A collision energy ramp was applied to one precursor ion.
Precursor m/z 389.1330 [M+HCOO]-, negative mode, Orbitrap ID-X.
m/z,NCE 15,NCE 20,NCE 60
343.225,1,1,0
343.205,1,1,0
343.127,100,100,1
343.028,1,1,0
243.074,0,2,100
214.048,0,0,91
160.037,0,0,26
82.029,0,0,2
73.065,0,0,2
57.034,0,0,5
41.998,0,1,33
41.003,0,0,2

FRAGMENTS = 343.127 C16H18F3N2O3-; 41.998 CNO-
FORMULA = C16H19F3N2O3
SMILES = O=C(Nc1cccc(C(F)(F)F)c1)C1CN(C(=O)OC(C)(C)C)C1
